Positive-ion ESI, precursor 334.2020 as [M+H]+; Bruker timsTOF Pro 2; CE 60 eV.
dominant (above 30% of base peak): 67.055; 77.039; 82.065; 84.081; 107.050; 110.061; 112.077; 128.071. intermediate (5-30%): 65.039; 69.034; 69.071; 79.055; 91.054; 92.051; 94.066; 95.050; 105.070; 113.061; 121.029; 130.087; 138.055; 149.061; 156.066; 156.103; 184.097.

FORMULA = C19H27NO4
RDBE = 7
SMILES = CC(C)(C)c1ccc(OCCC(=O)N2CCC(C(=O)O)CC2)cc1
